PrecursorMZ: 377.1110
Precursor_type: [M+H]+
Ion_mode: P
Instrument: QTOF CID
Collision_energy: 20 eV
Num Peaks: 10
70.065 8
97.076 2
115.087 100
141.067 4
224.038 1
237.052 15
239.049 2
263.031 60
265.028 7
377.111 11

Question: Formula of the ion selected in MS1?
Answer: C17H21N4O2S2+
Question: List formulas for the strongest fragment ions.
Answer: 263.031 C12H11N2OS2+, 237.052 C11H13N2S2+, 141.067 C6H9N2O2+, 115.087 C5H11N2O+, 70.065 C4H8N+
Question: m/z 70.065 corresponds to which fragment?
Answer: C4H8N+
Question: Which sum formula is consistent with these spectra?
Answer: C17H20N4O2S2
Question: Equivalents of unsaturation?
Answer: 10
Question: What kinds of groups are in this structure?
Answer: lactam; urea; benzene ring; thiazole
Question: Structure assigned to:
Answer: 3-{2-methyl-4-[(4-methyl-1,3-thiazol-2-yl)sulfanyl]phenyl}-1-(2-oxopiperidin-3-yl)urea
Question: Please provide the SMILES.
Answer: Cc1csc(Sc2ccc(NC(=O)NC3CCCNC3=O)c(C)c2)n1
